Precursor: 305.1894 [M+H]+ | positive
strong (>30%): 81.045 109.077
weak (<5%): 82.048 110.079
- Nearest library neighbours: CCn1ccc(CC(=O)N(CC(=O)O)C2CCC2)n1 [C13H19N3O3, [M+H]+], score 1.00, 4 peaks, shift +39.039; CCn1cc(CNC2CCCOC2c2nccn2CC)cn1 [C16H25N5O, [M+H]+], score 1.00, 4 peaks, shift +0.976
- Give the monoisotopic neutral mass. 304.1812
- Which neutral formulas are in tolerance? C22H24O (-1.9 ppm), C15H21FN6 (+3.1 ppm), C19H25FO2 (-5.7 ppm), C16H26F2O3 (-9.5 ppm); 15 CHNOPSFCl formulas within 10 ppm
- What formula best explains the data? C15H21FN6
- Can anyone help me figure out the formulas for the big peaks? 109.077 C6H9N2+; 81.045 C4H5N2+
- Structure, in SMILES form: CCn1cc(CN2CCCN(c3ncc(F)cn3)CC2)cn1
- Instrument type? Bruker timsTOF Pro 2
- Energy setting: 60 eV
- Collision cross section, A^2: 170.4
